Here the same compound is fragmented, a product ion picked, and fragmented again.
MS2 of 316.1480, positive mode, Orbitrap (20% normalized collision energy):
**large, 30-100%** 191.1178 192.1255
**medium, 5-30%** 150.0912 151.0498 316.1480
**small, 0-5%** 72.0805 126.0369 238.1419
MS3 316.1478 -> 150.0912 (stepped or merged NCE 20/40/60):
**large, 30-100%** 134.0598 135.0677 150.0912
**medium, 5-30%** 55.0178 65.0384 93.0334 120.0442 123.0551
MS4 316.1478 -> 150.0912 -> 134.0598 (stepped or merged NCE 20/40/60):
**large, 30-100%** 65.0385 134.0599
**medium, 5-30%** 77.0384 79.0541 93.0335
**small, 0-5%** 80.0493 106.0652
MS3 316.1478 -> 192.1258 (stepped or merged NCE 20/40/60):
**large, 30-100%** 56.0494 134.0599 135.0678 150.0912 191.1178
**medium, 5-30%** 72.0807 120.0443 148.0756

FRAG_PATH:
C17H22N3OS+ -(C8H10N2S)-> C9H12NO+ -(CH4)-> C8H8NO+
C17H22N3OS+ -(C6H6NS)-> C11H16N2O+
Precursor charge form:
[M+H]+
Neutral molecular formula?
C17H21N3OS
What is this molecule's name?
4-(2-methoxyphenyl)-N-[1-(2-thienyl)ethylidene]-1-piperazinamine
Connectivity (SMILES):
COc1ccccc1N1CCN(N=C(C)c2cccs2)CC1
